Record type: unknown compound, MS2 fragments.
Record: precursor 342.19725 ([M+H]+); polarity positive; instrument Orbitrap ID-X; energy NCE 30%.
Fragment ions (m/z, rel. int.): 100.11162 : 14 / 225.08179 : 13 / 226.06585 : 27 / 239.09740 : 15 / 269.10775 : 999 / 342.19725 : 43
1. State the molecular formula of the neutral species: C20H24FN3O
2. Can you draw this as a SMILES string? CCN(CC)CCN1C(=O)c2ccccc2NC1c1cccc(F)c1
